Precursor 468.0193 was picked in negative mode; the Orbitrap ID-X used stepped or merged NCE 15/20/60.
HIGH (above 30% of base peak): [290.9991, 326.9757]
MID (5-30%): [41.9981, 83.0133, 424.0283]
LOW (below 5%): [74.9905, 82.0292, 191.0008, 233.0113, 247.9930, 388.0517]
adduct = [M-H]-
formula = C19H17Cl2N3O5S
precursor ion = C19H16Cl2N3O5S-
class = Organic acids and derivatives > Carboxylic acids and derivatives > Amino acids, peptides, and analogues
name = dicloxacillin
smiles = Cc1onc(-c2c(Cl)cccc2Cl)c1C(=O)NC1C(=O)N2C1SC(C)(C)C2C(=O)O
